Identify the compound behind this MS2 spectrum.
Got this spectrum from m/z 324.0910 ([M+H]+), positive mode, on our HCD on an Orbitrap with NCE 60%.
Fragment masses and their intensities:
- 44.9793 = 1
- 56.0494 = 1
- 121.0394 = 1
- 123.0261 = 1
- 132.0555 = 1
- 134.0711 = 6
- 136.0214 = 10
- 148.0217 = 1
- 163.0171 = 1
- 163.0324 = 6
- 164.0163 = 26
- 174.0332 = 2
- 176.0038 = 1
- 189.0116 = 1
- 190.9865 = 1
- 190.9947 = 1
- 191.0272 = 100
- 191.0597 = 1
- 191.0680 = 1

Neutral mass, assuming [M+H]+: 324.0910 - 1.0073 = 323.0837 Da.
How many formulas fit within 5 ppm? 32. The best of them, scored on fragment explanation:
C16H13N5OS -1.1 ppm, 99%
C10H12F3N5O4 -1.3 ppm, 90%
C8H15ClFN9S -2.0 ppm, 97%
C13H14FN5O2S -4.6 ppm, 98%
Fragment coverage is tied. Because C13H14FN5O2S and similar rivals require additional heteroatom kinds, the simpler C16H13N5OS is chosen (-1.1 ppm; RDBE 13).
Candidate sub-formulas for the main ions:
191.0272 C9H7N2OS+, loss of C7H7N3
163.0324 C8H7N2S+, loss of C8H7N3O
136.0214 C7H6NS+, loss of C9H8N4O
134.0711 C7H8N3+, loss of C9H6N2OS
ID: Cc1cn2nc(C(=O)Nc3nc4c(C)cccc4s3)ccc2n1  FORMULA: C16H13N5OS
